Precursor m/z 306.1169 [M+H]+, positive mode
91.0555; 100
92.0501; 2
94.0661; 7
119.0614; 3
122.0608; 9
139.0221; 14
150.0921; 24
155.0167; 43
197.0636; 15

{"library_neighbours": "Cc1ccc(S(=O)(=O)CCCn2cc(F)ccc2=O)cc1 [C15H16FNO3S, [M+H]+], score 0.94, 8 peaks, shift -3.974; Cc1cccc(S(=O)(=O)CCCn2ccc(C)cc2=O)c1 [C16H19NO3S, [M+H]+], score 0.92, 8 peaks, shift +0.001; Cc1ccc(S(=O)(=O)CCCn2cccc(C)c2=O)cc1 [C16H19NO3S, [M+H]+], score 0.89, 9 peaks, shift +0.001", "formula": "C16H19NO3S", "fragments": "155.0167 C7H7O2S+; 150.0921 C9H12NO+; 91.0555 C7H7+", "smiles": "Cc1ccc(S(=O)(=O)CCCn2ccc(C)cc2=O)cc1", "instrument": "Bruker timsTOF Pro 2", "collision_energy": "40 eV"}
